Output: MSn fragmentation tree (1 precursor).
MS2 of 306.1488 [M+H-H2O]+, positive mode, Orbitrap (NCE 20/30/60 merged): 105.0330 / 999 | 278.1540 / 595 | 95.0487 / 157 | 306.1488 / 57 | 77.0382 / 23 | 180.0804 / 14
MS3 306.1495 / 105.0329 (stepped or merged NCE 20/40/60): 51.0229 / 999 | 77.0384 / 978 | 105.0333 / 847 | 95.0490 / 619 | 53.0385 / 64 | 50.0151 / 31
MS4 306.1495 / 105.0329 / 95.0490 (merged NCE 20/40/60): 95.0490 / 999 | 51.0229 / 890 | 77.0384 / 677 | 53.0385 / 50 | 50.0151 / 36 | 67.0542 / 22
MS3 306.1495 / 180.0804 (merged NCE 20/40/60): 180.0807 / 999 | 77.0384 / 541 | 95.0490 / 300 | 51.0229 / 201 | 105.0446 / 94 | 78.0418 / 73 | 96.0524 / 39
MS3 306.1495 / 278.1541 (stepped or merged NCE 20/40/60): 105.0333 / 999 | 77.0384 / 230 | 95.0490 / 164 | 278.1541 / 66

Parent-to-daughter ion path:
C20H20NO2+, minus C13H15NO gives C7H5O+
C20H20NO2+, minus C7H10O2 gives C13H10N+
C20H20NO2+, minus CO gives C19H20NO+
1. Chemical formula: C20H21NO3
2. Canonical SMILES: O=C(OC1(C(=O)Nc2ccccc2)CCCCC1)c1ccccc1
